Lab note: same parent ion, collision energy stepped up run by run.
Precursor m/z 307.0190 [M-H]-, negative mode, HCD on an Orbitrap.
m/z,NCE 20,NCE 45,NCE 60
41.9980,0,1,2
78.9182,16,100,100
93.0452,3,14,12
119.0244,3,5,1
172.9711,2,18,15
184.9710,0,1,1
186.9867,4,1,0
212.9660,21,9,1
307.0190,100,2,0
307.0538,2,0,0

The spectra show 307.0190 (C12H12BrN4O-) as the strongest signal at low energy, with 78.9182 (Br-) taking its place at high energy.
{"formula": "C12H13BrN4O", "smiles": "Cc1nn(CC(=O)Nc2cccnc2)c(C)c1Br"}
